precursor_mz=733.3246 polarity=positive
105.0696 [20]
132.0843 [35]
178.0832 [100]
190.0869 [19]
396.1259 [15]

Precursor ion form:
[2M+H]+
Formula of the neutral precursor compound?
C21H22N2O4
Formula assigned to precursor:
C42H45N4O8+
Peak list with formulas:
190.0869 C11H12NO2+, 105.0696 C8H9+
Notes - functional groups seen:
carboxylic acid; amide; benzene ring
Proposed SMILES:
N1(C(=O)CNC(=O)c2cc(C)cc(C)c2)CCc2ccccc2C1C(=O)O
Instrument:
Bruker timsTOF Pro 2
Which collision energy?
60 eV
CCS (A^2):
271.2
